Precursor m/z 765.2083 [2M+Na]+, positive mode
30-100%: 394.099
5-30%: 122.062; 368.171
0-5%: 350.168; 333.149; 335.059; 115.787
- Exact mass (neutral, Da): 371.1093
- Formula: C16H16F3N3O4
- Precursor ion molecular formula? C32H32F6N6NaO8+
- Translate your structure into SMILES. O=C(NCC1(O)CCOCC1)c1cccc(-c2noc(C(F)(F)F)n2)c1
- Instrument: Bruker timsTOF Pro 2
- Which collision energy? 60 eV
- CCS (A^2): 249.9
